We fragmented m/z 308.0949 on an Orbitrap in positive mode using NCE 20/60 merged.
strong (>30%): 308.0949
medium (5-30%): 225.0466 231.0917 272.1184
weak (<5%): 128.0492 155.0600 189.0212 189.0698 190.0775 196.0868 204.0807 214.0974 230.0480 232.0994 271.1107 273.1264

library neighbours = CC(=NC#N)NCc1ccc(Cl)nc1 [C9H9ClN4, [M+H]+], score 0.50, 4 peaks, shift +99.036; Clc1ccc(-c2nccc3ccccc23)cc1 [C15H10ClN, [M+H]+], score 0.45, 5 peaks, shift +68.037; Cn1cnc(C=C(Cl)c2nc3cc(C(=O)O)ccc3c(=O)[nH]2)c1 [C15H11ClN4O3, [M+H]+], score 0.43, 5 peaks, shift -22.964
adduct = [M+H]+
formula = C18H14ClN3
fragments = 272.1184 C18H14N3+, 225.0466 C15H10Cl+, 196.0868 C12H10N3+, 155.0600 C10H7N2+
smiles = c12ccccc1-n1c(C)nnc1CC=C2c1ccc(Cl)cc1
